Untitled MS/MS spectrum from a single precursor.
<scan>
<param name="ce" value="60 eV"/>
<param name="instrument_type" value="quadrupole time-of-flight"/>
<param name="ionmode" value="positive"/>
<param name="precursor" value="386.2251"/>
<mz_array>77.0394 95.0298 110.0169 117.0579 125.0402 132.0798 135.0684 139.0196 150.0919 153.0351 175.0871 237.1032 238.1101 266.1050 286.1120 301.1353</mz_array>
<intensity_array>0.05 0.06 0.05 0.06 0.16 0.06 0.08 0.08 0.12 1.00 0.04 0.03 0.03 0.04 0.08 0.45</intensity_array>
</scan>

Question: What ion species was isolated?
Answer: [M+H]+
Question: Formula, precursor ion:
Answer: C22H29FN3O2+
Question: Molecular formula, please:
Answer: C22H28FN3O2
Question: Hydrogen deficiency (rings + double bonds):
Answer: 10
Question: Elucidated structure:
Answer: COc1cccc(C(=O)Nc2cc(C)cc(N3CCN(C(C)C)CC3)c2)c1F
